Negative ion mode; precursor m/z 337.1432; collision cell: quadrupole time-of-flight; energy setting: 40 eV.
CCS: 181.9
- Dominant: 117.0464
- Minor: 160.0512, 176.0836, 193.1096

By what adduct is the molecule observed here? [M-H]-
Assigned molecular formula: C17H18N6O2
Fragment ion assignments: 176.0836 C9H10N3O-; 117.0464 C7H5N2-
Annotated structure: Cn1nccc1C1NC(=O)CCC1NC(=O)c1cnn2ccccc12
